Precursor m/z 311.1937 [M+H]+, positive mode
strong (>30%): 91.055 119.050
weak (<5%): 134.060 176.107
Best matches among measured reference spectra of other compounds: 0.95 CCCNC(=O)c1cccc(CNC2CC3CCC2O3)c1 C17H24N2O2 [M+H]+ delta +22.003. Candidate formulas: C12H22N8O2 (-0.5 ppm), C17H24F2N2O (+2.4 ppm), C16H29ClF2O (-3.5 ppm), C14H31ClN2OS (+6.0 ppm); 19 CHNOPSFCl formulas within 10 ppm. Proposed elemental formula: C17H24F2N2O. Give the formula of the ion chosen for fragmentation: C17H25F2N2O+. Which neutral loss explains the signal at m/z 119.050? C9H18F2N2. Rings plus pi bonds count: 6. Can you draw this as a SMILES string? CCCNC(=O)c1cccc(CNC2CC(CF)(CF)C2)c1. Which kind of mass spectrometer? Bruker timsTOF Pro 2. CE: 40 eV. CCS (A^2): 184.3.
